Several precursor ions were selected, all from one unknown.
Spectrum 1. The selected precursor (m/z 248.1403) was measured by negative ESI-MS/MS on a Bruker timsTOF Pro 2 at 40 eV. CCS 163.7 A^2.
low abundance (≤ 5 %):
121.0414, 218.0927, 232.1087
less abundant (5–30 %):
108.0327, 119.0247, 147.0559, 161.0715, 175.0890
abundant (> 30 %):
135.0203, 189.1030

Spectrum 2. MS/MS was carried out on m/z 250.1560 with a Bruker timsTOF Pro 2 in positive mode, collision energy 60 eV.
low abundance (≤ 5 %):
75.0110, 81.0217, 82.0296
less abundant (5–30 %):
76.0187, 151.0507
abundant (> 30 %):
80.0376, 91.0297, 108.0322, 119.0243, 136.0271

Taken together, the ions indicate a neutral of 249.1476 from 248.1403 as [M-H]-, 249.1487 from 250.1560 as [M+H]+.
Candidate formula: C13H19N3O2. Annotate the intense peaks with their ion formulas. from the [M-H]- precursor, 189.1030 C11H13N2O-, 175.0890 C10H11N2O-, 147.0559 C8H7N2O-, 135.0203 C6H3N2O2-, 119.0247 C6H3N2O-. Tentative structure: COc1ccc(NC(=O)N2CCCC(C)C2)cn1.
